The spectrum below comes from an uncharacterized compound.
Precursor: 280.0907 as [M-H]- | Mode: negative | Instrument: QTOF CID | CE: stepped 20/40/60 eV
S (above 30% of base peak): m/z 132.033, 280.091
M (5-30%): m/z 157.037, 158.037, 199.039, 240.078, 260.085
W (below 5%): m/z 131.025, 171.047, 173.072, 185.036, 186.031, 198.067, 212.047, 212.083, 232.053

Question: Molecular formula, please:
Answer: C13H13F2N3O2
Question: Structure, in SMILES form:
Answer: O=C(c1ccc2[nH]c(=O)[nH]c2c1)N(CC(F)F)C1CC1
